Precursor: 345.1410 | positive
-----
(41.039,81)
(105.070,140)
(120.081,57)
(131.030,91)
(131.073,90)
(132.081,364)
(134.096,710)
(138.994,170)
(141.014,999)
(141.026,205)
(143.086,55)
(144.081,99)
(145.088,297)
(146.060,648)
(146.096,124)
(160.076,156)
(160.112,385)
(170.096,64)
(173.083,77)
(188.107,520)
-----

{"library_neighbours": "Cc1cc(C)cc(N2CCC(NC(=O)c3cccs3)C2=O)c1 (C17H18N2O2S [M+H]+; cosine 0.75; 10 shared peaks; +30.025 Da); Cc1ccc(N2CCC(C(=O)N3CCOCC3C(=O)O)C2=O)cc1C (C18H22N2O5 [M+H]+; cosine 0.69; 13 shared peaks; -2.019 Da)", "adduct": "[M+H]+", "candidate_formulas": "C19H18F2N2O2 (+0.3 ppm), C20H22FO2P (-1.2 ppm), C10H21FN4O8 (-1.8 ppm), C11H25FN4O3S2 (-4.3 ppm); 35 CHNOPSFCl formulas within 5 ppm", "formula": "C19H18F2N2O2", "fragments": "188.107 C12H14NO+; 160.112 C11H14N+; 160.076 C10H10NO+; 146.060 C9H8NO+; 145.088 C10H11N+; 141.014 C7H3F2O+; 134.096 C9H12N+; 132.081 C9H10N+", "smiles": "Cc1ccc(N2CCC(NC(=O)c3cc(F)cc(F)c3)C2=O)cc1C", "name": "N-[1-(3,4-dimethylphenyl)-2-oxopyrrolidin-3-yl]-3,5-difluorobenzamide", "instrument": "Orbitrap ID-X", "collision_energy": "NCE 60%"}
